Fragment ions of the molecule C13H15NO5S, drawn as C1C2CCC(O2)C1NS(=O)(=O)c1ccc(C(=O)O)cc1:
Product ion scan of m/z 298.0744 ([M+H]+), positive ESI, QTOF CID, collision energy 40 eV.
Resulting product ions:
97.065(100) C6H9O+;79.058(99);79.055(96) C6H7+;121.029(96) C7H5O2+;140.999(16) C6H5O2S+;77.039(12) C6H5+;171.103(9);93.033(8) C6H5O+;113.084(8) C6H11NO+;77.041(4)
CCS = 166.1
